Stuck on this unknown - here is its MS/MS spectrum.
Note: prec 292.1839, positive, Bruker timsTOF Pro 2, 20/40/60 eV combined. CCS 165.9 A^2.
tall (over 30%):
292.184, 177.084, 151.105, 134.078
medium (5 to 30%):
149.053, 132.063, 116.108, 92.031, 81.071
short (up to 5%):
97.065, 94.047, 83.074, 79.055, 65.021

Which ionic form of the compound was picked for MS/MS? [M+H]+. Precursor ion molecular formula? C13H24F2N3O2+. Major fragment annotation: 177.084 C7H11F2N2O+; 151.105 C6H13F2N2+; 134.078 C6H10F2N+; 116.108 C6H14NO+; 92.031 C3H4F2N+. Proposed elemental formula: C13H23F2N3O2. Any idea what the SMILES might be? C1CCC(CNC(=O)NC2CCN(CC(F)F)C2)CO1.
